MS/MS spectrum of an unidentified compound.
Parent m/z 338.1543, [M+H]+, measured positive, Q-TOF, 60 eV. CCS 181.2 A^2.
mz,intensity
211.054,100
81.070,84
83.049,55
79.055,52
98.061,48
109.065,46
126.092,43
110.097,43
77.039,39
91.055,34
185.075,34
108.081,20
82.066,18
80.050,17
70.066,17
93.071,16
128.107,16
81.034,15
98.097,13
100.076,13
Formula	C16H23N3O3S
Groups	urea; pyrrolidine; thiazole
Smiles	O=C(Nc1ncc(C2CCOCC2)s1)N1CCCC12CCOC2
